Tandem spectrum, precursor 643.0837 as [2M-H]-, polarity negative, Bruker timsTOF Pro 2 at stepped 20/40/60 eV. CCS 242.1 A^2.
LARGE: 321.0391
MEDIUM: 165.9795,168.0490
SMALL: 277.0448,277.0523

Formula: C14H14N2O3S2
Rdbe: 9
Smiles: O=C(O)C1CCN(C(=O)c2csc(-c3cccs3)n2)CC1
Name: 1-[2-(thiophen-2-yl)-1,3-thiazole-4-carbonyl]piperidine-4-carboxylic acid
